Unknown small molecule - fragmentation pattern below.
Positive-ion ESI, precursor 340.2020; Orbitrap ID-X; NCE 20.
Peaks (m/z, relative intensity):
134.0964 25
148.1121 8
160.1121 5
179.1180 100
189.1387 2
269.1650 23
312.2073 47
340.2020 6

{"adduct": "[M+H]+", "neutral_mass": "339.1947", "precursor_ion": "C20H26N3O2+", "formula": "C20H25N3O2", "rdbe": "10", "smiles": "O=C1NCCCN(Cc2noc3c2CCCC3)C1Cc1ccccc1"}
